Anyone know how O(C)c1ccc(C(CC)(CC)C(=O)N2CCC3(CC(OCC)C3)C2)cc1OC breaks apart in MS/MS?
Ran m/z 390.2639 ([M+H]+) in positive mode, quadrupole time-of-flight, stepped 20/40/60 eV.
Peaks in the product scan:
Big peaks [>30%]: [151.0763, 165.0919, 207.1389, 390.2644]
Mid-size peaks [5-30%]: [107.0502, 150.0684]
Small peaks [<5%]: [77.0397, 91.0552, 93.0707, 134.0738, 135.0450, 136.0766, 224.2016, 252.1965]
